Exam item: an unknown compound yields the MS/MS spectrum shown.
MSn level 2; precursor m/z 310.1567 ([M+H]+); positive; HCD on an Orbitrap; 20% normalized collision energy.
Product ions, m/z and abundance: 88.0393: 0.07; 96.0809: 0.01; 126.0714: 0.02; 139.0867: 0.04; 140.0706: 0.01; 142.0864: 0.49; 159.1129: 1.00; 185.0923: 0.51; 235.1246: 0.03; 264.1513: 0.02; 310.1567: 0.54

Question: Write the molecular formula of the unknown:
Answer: C15H20FN3O3
Question: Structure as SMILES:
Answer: Cc1cc(F)cc(NC(=O)NC2CCN(CC(=O)O)CC2)c1
